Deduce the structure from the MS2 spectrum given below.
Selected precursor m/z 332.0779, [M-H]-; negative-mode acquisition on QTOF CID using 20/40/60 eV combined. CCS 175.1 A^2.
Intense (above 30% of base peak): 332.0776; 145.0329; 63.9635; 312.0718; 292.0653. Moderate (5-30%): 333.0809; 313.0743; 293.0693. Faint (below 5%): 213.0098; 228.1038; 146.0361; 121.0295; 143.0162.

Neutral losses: FH (hydrogen fluoride) to 312.0718. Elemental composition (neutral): C14H17F2NO4S. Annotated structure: c1cc2c(cc1CNS(=O)(=O)CC(F)(F)CC1CC1)OCO2.
